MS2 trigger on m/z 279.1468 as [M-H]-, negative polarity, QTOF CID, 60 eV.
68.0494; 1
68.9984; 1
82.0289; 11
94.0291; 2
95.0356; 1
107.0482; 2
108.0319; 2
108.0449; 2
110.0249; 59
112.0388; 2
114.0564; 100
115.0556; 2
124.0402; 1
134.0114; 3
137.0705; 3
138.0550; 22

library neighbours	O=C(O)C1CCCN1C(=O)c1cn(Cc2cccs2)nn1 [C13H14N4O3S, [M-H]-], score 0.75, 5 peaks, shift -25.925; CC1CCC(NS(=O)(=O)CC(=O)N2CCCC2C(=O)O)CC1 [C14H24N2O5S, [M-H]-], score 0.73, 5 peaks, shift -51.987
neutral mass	280.1535
candidate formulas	C13H20N4O3 (+1.9 ppm), C12H24O7 (+6.7 ppm), C13H20F4N2 (-7.8 ppm), C13H23ClF2N2 (+8.2 ppm); 11 CHNOPSFCl formulas within 10 ppm
formula	C13H20N4O3
precursor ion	C13H19N4O3-
groups	carboxylic acid; amide; pyrrolidine
smiles	CC(C)CCn1cc(C(=O)N2CCCC2C(=O)O)nn1
